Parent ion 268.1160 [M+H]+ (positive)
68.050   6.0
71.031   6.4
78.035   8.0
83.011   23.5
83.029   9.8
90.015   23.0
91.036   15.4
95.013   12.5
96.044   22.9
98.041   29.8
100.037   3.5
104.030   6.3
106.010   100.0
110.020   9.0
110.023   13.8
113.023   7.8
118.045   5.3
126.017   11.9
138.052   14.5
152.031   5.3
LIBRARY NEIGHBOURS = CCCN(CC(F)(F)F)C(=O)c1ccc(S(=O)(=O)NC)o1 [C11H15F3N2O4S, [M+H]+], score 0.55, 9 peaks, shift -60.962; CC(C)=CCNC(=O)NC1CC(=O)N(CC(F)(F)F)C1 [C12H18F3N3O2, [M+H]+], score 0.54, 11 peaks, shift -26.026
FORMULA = C11H16F3NO3
FRAGMENTS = 106.010 C3H2F2NO+; 90.015 C3H2F2N+; 83.011 C2H2F3+
SMILES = C(=O)(O)C1CC1C(=O)N(CCCC)CC(F)(F)F
INSTRUMENT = Bruker timsTOF Pro 2
COLLISION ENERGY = 60 eV
CCS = 155.0
